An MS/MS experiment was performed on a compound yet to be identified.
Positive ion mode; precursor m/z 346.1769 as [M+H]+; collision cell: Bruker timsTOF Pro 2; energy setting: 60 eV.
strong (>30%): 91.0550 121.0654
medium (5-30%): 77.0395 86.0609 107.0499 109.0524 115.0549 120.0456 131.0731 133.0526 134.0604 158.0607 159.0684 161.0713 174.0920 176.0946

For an [M+H]+ ion, the uncharged species has mass 346.1769 - 1.0073 = 345.1696 Da.
Against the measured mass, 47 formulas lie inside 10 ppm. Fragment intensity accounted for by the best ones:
C18H23N3O4 +2.2 ppm, 98%
C16H20FN7O -5.0 ppm, 98%
C12H24N7O3P +5.2 ppm, 97%
Coverage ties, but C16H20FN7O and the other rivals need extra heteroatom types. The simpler C18H23N3O4 is right (+2.2 ppm; RDBE 9).
Diagnostic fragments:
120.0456 C7H6NO+, loss of C11H18N2O3
115.0549 C9H7+, loss of C9H17N3O4
91.0550 C7H7+, loss of C11H17N3O4
86.0609 C4H8NO+, loss of C14H16N2O3
77.0395 C6H5+, loss of C12H19N3O4; phenyl
Assign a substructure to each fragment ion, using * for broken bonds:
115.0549 *c1ccccc1C(*)(C)C
77.0395 *c1ccccc1*
Formula C18H23N3O4 - structure COc1ccccc1C(C)(C)c1noc(C2CN(C(C)=O)CCO2)n1.
